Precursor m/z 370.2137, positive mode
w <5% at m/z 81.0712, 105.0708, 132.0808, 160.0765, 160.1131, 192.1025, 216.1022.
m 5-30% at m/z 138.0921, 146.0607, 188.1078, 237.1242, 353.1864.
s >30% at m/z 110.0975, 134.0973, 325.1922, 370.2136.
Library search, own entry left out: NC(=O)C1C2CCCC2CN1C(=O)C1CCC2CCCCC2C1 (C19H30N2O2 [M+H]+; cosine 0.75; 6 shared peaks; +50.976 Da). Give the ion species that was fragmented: [M+H]+. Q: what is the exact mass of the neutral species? 369.2052. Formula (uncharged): C21H27N3O3. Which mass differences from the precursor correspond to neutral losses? H3N (ammonia) to 353.1864, CH3NO (formamide (or NH3 + CO)) to 325.1922. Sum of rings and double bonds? 10. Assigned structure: Cc1cccc(N2CC(C(=O)N3CC4CCCC4C3C(N)=O)CC2=O)c1C. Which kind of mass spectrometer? Bruker timsTOF Pro 2. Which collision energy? stepped 20/40/60 eV. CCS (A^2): 191.9.
